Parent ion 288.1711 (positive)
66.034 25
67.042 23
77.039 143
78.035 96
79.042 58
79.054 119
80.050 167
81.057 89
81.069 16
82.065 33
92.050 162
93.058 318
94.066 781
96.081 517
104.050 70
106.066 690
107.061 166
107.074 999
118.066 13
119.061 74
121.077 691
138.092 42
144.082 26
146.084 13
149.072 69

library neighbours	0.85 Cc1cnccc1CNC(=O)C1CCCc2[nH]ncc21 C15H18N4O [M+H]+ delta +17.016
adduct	[M+H]+
candidate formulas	C8H23ClFN7O (+0.6 ppm), C16H21N3O2 (+1.6 ppm), C9H18FN9O (+6.9 ppm); 13 CHNOPSFCl formulas within 10 ppm
formula	C16H21N3O2
fragments	121.077 C7H9N2+; 107.074 C7H9N+; 106.066 C7H8N+; 96.081 C6H10N+; 94.066 C6H8N+
groups	amide, pyridine
smiles	Cc1cnccc1CNC(=O)C(C)(C)c1c(C)noc1C
instrument	Bruker timsTOF Pro 2
collision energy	60 eV
ccs	170.6
